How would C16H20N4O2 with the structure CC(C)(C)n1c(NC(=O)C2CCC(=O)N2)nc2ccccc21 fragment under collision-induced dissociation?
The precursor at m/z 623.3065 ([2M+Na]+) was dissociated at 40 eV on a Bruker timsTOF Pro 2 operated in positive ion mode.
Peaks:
Tall (30-100%):
323.148 [C16H20N4NaO2+]
Medium (5-30%):
267.087 [C14H11N4O2+]	268.085
Short (0-5%):
135.058
CCS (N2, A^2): 247.4
